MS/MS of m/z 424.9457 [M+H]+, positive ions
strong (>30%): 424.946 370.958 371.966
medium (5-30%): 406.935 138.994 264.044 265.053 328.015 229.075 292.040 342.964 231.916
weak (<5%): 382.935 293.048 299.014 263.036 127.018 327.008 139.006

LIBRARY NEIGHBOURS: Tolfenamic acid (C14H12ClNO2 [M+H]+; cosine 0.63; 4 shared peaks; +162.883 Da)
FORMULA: C17H11BrCl2N2O2
FRAGMENTS: 406.935 C17H10BrCl2N2O+; 371.966 C17H10BrClN2O+; 370.958 C17H9BrClN2O+
GROUPS: ketone, aniline nitrogen, benzene ring, pyridine, aryl chloride, aryl bromide
SMILES: CC(=O)c1c(Nc2ccc(Cl)cc2)[nH]c2c(Br)ccc(Cl)c2c1=O
INSTRUMENT: Orbitrap ID-X
COLLISION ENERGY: merged NCE 20/45/60
